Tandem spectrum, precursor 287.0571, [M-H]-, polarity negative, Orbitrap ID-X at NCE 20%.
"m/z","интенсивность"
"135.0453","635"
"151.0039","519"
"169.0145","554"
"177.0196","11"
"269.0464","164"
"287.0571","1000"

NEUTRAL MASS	288.0634
FRAGMENTS	269.0464 C15H9O5-, 151.0039 C7H3O4-, 135.0453 C8H7O2-
FORMULA	C15H12O6
NP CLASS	Shikimates and Phenylpropanoids > Flavonoids
NAME	Okanin
SMILES	O=C(C=Cc1ccc(O)c(O)c1)c1ccc(O)c(O)c1O
REPORTED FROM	Cacia confusa, Acacia confusa, Bidens pilosa, among others
